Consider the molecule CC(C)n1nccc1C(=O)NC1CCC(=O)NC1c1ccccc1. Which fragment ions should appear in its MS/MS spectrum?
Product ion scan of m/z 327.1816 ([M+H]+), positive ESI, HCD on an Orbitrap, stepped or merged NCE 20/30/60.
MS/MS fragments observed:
Peak m/z;I [%];label
55.0176;10;C3H3O+
91.0540;21;C7H7+
95.0238;100;C4H3N2O+
112.0504;8;C4H6N3O+
113.0343;18;
129.0697;11;C10H9+
137.0709;25;C7H9N2O+
173.1074;23;C11H13N2+
174.0914;96;C11H12NO+
268.1083;13;C15H14N3O2+
285.1349;16;C15H17N4O2+
327.1802;12;C18H23N4O2+
